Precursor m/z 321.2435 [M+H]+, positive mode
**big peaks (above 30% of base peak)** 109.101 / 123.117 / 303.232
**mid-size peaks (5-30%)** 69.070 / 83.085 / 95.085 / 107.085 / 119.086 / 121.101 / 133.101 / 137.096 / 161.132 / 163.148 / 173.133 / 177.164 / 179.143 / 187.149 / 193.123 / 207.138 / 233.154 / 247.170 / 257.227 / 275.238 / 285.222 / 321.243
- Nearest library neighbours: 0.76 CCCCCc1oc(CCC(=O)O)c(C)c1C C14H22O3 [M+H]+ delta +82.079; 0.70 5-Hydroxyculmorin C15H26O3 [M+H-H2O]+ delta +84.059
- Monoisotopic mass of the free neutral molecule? 320.2351
- Formula: C20H32O3
- formula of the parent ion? C20H33O3+
- Determine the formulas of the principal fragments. 303.232 C20H31O2+, 285.222 C20H29O+, 275.238 C19H31O+, 161.132 C12H17+, 137.096 C9H13O+, 123.117 C9H15+, 109.101 C8H13+, 95.085 C7H11+
- Anyone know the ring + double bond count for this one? 5
- To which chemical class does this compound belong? Diterpenoids
- Any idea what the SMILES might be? CC1=C(CCC(C)CC(=O)O)C2(C)CCCC(C)(C)C2CC1=O
- Instrument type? Orbitrap ID-X
- Energy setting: 30% (normalized)
